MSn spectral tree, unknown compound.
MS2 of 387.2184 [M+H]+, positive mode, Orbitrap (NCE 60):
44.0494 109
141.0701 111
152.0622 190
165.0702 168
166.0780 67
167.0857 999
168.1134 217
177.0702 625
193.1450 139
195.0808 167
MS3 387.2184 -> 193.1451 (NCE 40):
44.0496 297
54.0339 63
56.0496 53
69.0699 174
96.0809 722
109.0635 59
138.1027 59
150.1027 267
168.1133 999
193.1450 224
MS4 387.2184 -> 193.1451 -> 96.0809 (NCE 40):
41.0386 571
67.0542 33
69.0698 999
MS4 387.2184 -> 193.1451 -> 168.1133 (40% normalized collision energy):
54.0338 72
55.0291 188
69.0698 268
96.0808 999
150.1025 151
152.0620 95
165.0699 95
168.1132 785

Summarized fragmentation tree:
C24H27N4O+ -(C14H10O)-> C10H17N4+ -(C4H7N3)-> C6H10N+
Formula	C24H26N4O
Smiles	O=C(C1CC1c1ccc2ccccc2c1)N1CCn2c(nnc2C2CCCC2)C1
Name	3-cyclopentyl-7-[2-(naphthalen-2-yl)cyclopropanecarbonyl]-5H,6H,7H,8H-[1,2,4]triazolo[4,3-a]pyrazine
